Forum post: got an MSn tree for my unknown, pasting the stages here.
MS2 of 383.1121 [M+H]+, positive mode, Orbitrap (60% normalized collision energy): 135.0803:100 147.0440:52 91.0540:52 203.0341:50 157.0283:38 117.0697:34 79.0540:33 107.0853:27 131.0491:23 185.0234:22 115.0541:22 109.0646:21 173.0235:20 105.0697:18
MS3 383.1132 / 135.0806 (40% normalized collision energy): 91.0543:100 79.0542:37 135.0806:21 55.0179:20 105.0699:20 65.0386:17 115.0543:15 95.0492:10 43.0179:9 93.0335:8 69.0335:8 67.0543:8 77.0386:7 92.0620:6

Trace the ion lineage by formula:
C21H19O7+, minus C12H8O6 gives C9H11O+
Suggest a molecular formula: C21H18O7. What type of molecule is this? Coumarins and derivatives / Furanocoumarins. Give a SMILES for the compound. CC1=CC(CC2(C)OC2COc2c3occc3cc3ccc(=O)oc23)OC1=O. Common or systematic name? 2',3'-Epoxyindicolactone.
